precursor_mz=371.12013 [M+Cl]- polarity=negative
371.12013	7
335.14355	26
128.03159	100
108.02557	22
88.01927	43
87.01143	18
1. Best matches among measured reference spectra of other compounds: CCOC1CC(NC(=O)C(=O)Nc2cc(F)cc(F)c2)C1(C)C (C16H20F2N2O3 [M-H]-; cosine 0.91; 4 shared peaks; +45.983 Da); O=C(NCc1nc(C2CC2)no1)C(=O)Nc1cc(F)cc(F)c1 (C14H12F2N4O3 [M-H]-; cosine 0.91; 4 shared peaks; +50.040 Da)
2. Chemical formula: C15H18F2N6O
3. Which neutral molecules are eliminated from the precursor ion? ClH (hydrogen chloride) to 335.14355
4. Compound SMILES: CN(C)c1ncc(NC(=O)Nc2cc(F)cc(F)c2)c(N(C)C)n1
5. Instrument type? Orbitrap ID-X, MSn scans merged into one pseudo-MS2
6. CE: NCE 15/20/40/60 merged
